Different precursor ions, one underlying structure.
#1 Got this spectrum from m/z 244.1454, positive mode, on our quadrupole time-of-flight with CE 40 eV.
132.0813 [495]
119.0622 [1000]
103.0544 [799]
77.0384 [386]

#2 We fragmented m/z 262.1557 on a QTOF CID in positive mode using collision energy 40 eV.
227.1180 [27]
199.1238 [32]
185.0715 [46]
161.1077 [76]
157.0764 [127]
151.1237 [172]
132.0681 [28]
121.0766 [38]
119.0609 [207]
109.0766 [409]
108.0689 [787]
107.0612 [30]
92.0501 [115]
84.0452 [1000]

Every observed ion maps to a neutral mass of 261.1487 from 244.1454 as [M+H-H2O]+, 261.1484 from 262.1557 as [M+H]+.
formula: C14H19N3O2
fragments: from the [M+H-H2O]+ precursor, 132.0813 C9H10N+; 119.0622 C7H7N2+; 103.0544 C8H7+; 77.0384 C6H5+
smiles: CCCNc1ccccc1NC(=O)C1CCC(=O)N1
